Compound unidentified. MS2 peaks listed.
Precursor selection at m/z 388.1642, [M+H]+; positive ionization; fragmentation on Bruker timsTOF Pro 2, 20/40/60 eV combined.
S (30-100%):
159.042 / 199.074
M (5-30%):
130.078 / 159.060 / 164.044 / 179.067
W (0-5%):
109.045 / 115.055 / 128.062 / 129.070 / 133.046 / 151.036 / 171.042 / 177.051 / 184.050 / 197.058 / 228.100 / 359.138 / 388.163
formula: C21H20F3N3O
smiles: FC(F)(F)c1cccc(C(NCc2nc(Cc3ccccc3)no2)C2CC2)c1
